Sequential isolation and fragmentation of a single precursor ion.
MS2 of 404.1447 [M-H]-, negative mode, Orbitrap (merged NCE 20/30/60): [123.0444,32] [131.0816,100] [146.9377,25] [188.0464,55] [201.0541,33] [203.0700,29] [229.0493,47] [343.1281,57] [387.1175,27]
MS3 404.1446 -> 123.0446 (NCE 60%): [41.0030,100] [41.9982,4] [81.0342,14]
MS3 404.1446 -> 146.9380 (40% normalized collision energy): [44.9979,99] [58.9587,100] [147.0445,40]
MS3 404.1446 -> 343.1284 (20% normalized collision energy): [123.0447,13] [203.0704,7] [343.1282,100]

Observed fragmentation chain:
C19H22N3O7- -(CH3NO2)-> C18H19N2O5-
Which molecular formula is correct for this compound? C19H23N3O7
Which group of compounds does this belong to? Carboxylic acids and derivatives / Amino acids, peptides, and analogues
Translate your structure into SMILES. Cc1cc(O)c2c(C)c(CC(=O)NC(CCCNC(N)=O)C(=O)O)c(=O)oc2c1
What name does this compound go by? EiM07-28518
